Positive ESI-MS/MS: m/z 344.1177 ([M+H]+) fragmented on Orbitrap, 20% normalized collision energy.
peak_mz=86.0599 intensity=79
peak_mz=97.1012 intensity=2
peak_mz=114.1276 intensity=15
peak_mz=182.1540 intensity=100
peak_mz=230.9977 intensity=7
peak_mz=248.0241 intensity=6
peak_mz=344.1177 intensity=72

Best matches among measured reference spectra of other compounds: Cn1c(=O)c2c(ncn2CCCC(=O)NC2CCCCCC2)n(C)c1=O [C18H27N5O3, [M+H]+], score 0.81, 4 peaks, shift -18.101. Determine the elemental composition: C17H23Cl2NO2. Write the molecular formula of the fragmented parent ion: C17H24Cl2NO2+. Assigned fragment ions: 248.0241 C10H12Cl2NO2+; 230.9977 C10H9Cl2O2+; 182.1540 C11H20NO+; 114.1276 C7H16N+; 86.0599 C4H8NO+. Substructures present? amide; benzene ring; aryl chloride. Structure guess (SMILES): O=C(CCCOc1ccc(Cl)cc1Cl)NC1CCCCCC1. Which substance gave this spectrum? N-cycloheptyl-4-(2,4-dichlorophenoxy)butanamide.
